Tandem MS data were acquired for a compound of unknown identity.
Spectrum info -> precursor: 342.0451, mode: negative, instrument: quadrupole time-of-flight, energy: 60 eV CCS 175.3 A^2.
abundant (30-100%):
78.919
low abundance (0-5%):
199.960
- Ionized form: [M-H]-
- Candidate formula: C13H18BrN3O3
- Canonical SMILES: n1cc(NC(=O)NC2CC(CO)C2)c(C)c(Br)c1OC
